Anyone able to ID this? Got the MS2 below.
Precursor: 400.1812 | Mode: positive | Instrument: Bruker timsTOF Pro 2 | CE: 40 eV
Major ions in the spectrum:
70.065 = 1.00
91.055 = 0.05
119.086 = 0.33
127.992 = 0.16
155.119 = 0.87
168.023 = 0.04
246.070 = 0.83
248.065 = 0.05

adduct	[M+H]+
formula	C20H25N5O2S
smiles	CC(C)(c1ccccc1)c1nnc(NC(=O)N2CCCC2C(=O)NC2CC2)s1
